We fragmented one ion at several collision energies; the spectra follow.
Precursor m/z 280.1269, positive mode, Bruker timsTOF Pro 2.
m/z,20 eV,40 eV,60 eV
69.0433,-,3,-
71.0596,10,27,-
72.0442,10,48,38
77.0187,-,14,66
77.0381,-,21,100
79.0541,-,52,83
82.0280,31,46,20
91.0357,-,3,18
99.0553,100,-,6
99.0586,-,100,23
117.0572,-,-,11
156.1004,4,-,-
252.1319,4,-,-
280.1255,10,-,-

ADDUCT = [M+H]+
FORMULA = C11H16F3N3O2
SMILES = CCC(C)C(NC(=O)Nc1conc1C)C(F)(F)F
